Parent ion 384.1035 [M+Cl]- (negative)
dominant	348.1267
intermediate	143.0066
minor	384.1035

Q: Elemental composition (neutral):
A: C18H21ClFN3O
Q: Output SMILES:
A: Cc1cc(NC(=O)Cc2ccc(F)c(Cl)c2)n(C2CCCCC2)n1
Q: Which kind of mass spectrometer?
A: Orbitrap ID-X
Q: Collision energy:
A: stepped or merged NCE 15/20/60
